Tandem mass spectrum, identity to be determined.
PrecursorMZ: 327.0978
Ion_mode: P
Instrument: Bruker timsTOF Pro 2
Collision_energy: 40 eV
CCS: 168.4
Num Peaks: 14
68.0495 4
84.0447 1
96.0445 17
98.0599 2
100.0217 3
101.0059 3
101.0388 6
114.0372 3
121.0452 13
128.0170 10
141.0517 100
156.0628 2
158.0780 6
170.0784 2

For [M+H]+ the neutral molecule weighs 327.0978 - 1.0073 = 326.0905.
Note: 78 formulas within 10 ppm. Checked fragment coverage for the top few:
C13H10F4N6 +0.7 ppm, 96%
C8H16F2N8S2 -0.7 ppm, 96%
C10H14N8O3S -1.3 ppm, 100%
C15H16F2N2O2S +1.4 ppm, 100%
Peak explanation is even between C15H16F2N2O2S and C10H14N8O3S. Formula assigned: C15H16F2N2O2S (+1.4 ppm, RDBE 8).
Annotated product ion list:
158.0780 C8H10F2N+, loss of C7H7NO2S
141.0517 C8H7F2+, loss of C7H10N2O2S
128.0170 C5H6NOS+, loss of C10H11F2NO
121.0452 C8H6F+, loss of C7H11FN2O2S
101.0388 C8H5+, loss of C7H12F2N2O2S
101.0059 C4H5OS+, loss of C11H12F2N2O
100.0217 C4H6NS+, loss of C11H11F2NO2
96.0445 C5H6NO+, loss of C10H11F2NOS
68.0495 C4H6N+, loss of C11H11F2NO2S
Here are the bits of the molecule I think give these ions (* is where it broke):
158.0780 *NCCc1c(F)cccc1F
141.0517 *CCc1c(F)cccc1F
128.0170 *SCc1cc(C)no1
96.0445 *Cc1cc(C)no1
The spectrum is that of N-[2-(2,6-difluorophenyl)ethyl]-2-{[(3-methyl-1,2-oxazol-5-yl)methyl]sulfanyl}acetamide, C15H16F2N2O2S, SMILES Cc1cc(CSCC(=O)NCCc2c(F)cccc2F)on1.
